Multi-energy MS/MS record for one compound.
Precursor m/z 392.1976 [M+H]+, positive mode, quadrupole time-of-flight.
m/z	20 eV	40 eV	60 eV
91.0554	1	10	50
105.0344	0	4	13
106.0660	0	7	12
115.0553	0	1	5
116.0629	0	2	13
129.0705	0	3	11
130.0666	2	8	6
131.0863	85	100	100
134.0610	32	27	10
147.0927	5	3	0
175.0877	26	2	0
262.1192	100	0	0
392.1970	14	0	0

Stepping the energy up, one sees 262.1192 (C13H16N3O3+) lose its lead to 131.0863 (C10H11+).
- Provide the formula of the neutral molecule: C23H25N3O3
- Molecular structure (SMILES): Cc1noc(-c2ccccc2)c1NC(=O)N(CCO)C1CCCc2ccccc21
